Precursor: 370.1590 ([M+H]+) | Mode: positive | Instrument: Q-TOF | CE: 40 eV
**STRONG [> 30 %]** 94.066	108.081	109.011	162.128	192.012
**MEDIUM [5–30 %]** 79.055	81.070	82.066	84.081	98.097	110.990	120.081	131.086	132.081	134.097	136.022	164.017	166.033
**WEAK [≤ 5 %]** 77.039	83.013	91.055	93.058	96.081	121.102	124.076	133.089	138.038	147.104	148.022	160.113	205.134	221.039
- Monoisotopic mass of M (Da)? 369.1511
- Assign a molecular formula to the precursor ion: C20H24N3O2S+
- What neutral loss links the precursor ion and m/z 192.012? C11H18N2
- What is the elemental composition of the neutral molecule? C20H23N3O2S
- double_bond_equivalents: 11
- Functional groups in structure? amide, thiophene
- Best-matching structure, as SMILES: Cn1cccc1C1CCCCCN1C(=O)Cc1coc(-c2cccs2)n1
